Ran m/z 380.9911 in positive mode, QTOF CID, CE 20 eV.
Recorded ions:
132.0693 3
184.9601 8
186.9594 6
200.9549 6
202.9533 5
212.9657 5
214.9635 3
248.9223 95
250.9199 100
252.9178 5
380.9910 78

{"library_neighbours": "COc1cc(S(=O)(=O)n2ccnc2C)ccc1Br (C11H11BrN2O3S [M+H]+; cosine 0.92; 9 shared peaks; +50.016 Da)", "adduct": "[M+H]+", "formula": "C15H13BrN2O3S", "precursor_ion": "C15H14BrN2O3S+", "fragments": "248.9223 C7H6BrO3S+; 184.9601 C7H6BrO+; 132.0693 C8H8N2+", "smiles": "COc1cc(S(=O)(=O)n2c(C)nc3ccccc32)ccc1Br"}
